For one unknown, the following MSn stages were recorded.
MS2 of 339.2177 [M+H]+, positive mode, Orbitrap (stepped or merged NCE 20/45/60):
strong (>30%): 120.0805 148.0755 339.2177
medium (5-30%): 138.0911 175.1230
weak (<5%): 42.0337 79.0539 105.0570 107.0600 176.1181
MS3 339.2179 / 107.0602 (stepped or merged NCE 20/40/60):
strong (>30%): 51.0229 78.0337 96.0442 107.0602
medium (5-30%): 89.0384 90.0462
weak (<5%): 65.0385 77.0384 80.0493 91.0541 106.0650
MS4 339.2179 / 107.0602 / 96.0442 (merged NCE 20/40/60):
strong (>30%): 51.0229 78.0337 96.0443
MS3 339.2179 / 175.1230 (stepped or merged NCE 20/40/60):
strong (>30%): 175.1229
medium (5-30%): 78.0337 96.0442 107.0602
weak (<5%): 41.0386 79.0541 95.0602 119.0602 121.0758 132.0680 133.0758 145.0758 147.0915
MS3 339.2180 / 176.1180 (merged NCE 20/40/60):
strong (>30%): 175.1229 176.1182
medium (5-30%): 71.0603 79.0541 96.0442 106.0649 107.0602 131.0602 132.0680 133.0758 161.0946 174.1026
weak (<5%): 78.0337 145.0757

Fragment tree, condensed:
C20H27N4O+, minus C14H20N2O gives C6H7N2+
C20H27N4O+, minus C9H12N2O gives C11H15N2+
C20H27N4O+, minus C10H13NO gives C10H14N3+
Formula: C20H26N4O
Smiles: CN(C)c1cccc(C(=O)NCC2CCN(c3ccccn3)CC2)c1
